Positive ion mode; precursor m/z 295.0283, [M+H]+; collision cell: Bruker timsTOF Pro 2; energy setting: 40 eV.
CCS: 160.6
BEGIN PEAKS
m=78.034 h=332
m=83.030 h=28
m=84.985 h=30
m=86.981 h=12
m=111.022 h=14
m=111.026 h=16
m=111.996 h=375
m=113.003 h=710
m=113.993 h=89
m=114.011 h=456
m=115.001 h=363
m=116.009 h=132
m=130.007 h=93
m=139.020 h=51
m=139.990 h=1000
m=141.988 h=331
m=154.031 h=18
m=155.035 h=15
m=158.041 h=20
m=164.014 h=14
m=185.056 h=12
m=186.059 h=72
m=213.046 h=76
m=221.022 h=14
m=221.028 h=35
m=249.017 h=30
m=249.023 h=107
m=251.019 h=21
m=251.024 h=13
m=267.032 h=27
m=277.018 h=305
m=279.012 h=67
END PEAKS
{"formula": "C13H8ClFN2O3", "fragments": "277.018 C13H7ClFN2O2+, 249.023 C12H7ClFN2O+, 221.028 C11H7ClFN2+, 213.046 C12H6FN2O+, 139.020 C7H4FO2+, 114.011 C5H5ClN+, 78.034 C5H4N+", "name": "5-(3-chloropyridine-4-amido)-2-fluorobenzoic acid", "smiles": "O=C(O)c1cc(NC(=O)c2ccncc2Cl)ccc1F"}
